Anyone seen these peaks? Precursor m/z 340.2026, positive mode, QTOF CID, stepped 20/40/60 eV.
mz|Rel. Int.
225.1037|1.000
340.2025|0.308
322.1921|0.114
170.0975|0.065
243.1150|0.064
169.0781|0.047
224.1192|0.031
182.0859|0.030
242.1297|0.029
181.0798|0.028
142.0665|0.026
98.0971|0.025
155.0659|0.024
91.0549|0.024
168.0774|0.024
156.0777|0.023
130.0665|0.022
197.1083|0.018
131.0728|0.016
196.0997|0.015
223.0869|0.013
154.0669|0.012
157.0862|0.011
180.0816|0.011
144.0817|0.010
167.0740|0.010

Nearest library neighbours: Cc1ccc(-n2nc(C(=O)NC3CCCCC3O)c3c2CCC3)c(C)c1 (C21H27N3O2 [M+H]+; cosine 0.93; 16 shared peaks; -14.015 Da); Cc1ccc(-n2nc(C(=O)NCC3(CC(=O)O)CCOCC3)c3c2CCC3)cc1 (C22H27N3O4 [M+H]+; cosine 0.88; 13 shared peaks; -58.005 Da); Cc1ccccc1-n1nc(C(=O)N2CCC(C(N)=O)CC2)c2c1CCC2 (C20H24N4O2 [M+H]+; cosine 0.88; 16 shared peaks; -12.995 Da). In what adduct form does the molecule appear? [M+H]+. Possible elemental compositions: C20H25N3O2 (+1.9 ppm), C19H30ClNO2 (-3.5 ppm), C13H30N3O5P (+8.9 ppm), C16H21N9 (+9.8 ppm); 29 CHNOPSFCl formulas within 10 ppm. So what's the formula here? C20H25N3O2. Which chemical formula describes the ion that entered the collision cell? C20H26N3O2+. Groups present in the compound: amide, alcohol, benzene ring, pyrazole. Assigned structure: Cc1ccccc1-n1nc(C(=O)NC2CCCCC2O)c2c1CCC2.
